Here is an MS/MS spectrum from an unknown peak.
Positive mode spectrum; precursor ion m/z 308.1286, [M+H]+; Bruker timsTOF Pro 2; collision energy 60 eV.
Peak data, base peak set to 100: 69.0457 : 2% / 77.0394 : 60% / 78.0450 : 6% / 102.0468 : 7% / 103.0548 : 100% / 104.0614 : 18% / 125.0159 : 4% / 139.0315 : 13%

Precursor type [M+H]+; M(neutral) = 308.1286 - 1.0073 = 307.1213 Da.
Mass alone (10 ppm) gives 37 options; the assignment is C14H18ClN5O, error +4.3 ppm, RDBE 8.
Annotated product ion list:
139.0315 C8H8Cl+, loss of C6H11N5O
125.0159 C7H6Cl+, loss of C7H13N5O; chlorobenzyl
103.0548 C8H7+, loss of C6H12ClN5O
102.0468 C8H6+, loss of C6H13ClN5O
77.0394 C6H5+, loss of C8H14ClN5O; phenyl
Here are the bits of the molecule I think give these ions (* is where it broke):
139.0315 *CCc1ccc(Cl)cc1
125.0159 *Cc1ccc(Cl)cc1
103.0548 *CCc1ccc(*)cc1
102.0468 *CCc1ccc(*)cc1
This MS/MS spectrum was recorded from Clc1ccc(CCn2nnnc2N2CCCOCC2)cc1, which has the formula C14H18ClN5O.
